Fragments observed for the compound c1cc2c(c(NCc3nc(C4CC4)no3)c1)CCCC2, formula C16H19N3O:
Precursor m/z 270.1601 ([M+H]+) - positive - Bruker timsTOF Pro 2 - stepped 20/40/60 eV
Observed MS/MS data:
85.077 : 71; 118.065 : 93 = C8H8N+; 130.066 : 265 = C9H8N+; 144.081 : 294 = C10H10N+; 145.089 : 387 = C10H11N+; 148.113 : 70 = C10H14N+; 158.097 : 80 = C11H12N+; 160.113 : 999 = C11H14N+
